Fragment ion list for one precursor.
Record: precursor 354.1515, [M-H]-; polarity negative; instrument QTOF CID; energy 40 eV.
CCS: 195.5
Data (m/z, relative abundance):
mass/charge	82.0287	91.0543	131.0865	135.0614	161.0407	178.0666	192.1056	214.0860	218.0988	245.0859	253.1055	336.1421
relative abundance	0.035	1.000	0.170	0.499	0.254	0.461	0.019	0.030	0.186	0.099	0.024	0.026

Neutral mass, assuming [M-H]-: 354.1515 + 1.0073 = 355.1588 Da.
Of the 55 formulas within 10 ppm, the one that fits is C21H22FNO3 (+1.1 ppm, RDBE 11).
Fragment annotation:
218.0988 C13H13FNO-, loss of C8H8O2
161.0407 C10H6FO-, loss of C11H15NO2
135.0614 C9H8F-, loss of C12H13NO3
131.0865 C10H11-, loss of C11H10FNO3
91.0543 C7H7-, loss of C14H14FNO3
Candidate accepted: O=C(O)CCC(Cc1ccccc1)NC(=O)C1CC1c1cccc(F)c1, C21H22FNO3.
